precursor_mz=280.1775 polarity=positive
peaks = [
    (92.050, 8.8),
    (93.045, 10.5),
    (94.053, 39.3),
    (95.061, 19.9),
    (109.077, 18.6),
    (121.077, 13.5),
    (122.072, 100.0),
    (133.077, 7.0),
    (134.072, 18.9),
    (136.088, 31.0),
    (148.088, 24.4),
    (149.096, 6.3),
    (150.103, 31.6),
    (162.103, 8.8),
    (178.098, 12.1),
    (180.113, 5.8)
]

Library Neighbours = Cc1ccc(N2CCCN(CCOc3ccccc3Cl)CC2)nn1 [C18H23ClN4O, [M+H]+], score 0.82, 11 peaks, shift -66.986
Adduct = [M+H]+
Formula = C13H21N5O2
Fragments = 150.103 C8H12N3+, 148.088 C8H10N3+, 136.088 C7H10N3+, 122.072 C6H8N3+, 94.053 C5H6N2+
Smiles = Cc1cc(N2CCOC(CN(C)CC(N)=O)C2)ncn1
Instrument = Bruker timsTOF Pro 2
Collision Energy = 60 eV
Ccs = 161.2
